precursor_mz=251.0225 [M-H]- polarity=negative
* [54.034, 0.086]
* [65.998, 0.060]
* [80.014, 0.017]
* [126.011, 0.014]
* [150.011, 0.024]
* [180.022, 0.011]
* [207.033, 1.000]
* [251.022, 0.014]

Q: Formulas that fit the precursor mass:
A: C9H11ClF2N2S (-0.7 ppm), C8H13Cl2F3O (+0.9 ppm), C11H9ClN2O3 (-1.6 ppm), C7H7F3N4OS (+2.0 ppm), C6H6F2N4O5 (-3.4 ppm); 13 CHNOPSFCl formulas within 5 ppm
Q: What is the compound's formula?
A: C11H9ClN2O3
Q: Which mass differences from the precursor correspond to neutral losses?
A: CO2 (carbon dioxide) to 207.033
Q: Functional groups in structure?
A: carboxylic acid, lactam, benzene ring, aryl chloride
Q: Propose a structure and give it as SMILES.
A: O=C(O)CC1=NN(c2cccc(Cl)c2)C(=O)C1
Q: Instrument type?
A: Orbitrap ID-X
Q: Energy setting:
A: NCE 20%
